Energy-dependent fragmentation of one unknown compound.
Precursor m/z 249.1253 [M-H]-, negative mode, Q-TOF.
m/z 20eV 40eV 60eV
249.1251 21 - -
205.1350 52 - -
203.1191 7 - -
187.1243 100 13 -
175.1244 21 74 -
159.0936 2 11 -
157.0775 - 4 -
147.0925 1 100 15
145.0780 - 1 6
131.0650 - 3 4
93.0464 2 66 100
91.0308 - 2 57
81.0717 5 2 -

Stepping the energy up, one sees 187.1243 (C12H15N2-) lose its lead to 93.0464 (C5H5N2-).
{"fragments": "205.1350 C12H17N2O-, 187.1243 C12H15N2-, 175.1244 C11H15N2-, 159.0936 C10H11N2-, 147.0925 C9H11N2-, 93.0464 C5H5N2-, 91.0308 C5H3N2-", "formula": "C13H18N2O3", "smiles": "O=C(O)c1cccc(NCC2(CCO)CCC2)n1"}
